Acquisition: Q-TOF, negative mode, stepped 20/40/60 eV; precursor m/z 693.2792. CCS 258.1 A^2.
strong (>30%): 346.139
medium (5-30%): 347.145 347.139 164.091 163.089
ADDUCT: [2M-H]-
NEUTRAL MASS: 347.1445
FORMULA: C18H19F2N3O2
SMILES: CN(C)C(=O)c1ccc(NC(=O)CN(C)c2ccc(F)c(F)c2)cc1
